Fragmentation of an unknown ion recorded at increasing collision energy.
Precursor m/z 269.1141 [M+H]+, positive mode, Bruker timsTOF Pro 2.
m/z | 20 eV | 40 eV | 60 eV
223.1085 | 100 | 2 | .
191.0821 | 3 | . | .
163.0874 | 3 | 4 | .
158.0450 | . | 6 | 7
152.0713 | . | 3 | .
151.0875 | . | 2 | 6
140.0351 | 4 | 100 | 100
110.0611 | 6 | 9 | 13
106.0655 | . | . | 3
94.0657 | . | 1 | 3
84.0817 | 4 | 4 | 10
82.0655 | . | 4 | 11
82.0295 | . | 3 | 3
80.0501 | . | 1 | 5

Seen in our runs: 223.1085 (C11H15N2O3+) tops the low-energy scan, 140.0351 (C6H6NO3+) tops the high-energy scan.
What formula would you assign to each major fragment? 223.1085 C11H15N2O3+, 140.0351 C6H6NO3+, 110.0611 C6H8NO+, 84.0817 C5H10N+, 82.0655 C5H8N+
Give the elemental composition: C12H16N2O5
Please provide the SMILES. COCc1cc(C(=O)N2CCCCC2C(=O)O)no1
